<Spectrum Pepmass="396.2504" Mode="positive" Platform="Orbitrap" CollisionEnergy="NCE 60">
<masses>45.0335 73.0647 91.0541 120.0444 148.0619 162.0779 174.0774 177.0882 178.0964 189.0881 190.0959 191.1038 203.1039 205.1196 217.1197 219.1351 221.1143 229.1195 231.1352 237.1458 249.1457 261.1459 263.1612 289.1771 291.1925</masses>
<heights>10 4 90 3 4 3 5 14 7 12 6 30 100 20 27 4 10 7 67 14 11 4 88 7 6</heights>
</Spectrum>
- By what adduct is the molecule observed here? [M+H]+
- Exact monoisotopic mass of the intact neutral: 395.2434
- Assign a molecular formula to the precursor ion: C21H30N7O+
- Write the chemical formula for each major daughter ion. 263.1612 C12H19N6O+; 237.1458 C10H17N6O+; 231.1352 C11H15N6+; 217.1197 C10H13N6+; 205.1196 C9H13N6+; 203.1039 C9H11N6+; 191.1038 C8H11N6+; 91.0541 C7H7+
- Ion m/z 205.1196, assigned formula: C9H13N6+
- Neutral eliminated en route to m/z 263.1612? C9H11N
- Key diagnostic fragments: 91.0541 = benzyl/tropylium
- Candidate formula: C21H29N7O
- Compute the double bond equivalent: 11
- Functional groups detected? methoxy, tertiary amine, aniline nitrogen, benzene ring, piperazine, pyrazole, pyrimidine
- Best-matching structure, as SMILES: COCCCNc1nc(N2CCN(Cc3ccccc3)CC2)nc2c1cnn2C
